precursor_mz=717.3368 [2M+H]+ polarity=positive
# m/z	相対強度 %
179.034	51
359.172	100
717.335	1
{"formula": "C18H22N4O4", "precursor_ion": "C36H45N8O8+", "smiles": "CCc1nc(C2CCN(C(=O)c3ccc(OCC(=O)O)cc3)CC2)n[nH]1", "name": "2-{4-[4-(5-ethyl-1H-1,2,4-triazol-3-yl)piperidine-1-carbonyl]phenoxy}acetic acid", "instrument": "Bruker timsTOF Pro 2", "collision_energy": "stepped 20/40/60 eV", "ccs": "262.4"}
